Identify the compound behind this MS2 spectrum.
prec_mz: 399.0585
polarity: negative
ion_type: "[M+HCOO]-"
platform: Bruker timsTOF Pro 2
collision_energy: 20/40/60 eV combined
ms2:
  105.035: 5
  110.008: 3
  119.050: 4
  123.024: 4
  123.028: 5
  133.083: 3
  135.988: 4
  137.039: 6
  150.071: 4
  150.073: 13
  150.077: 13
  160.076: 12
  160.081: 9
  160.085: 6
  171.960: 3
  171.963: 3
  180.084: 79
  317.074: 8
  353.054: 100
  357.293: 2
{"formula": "C16H16ClFN2O2S", "smiles": "c1cc(F)ccc1C1CN(C(=O)NCc2ccc(Cl)s2)CCO1"}
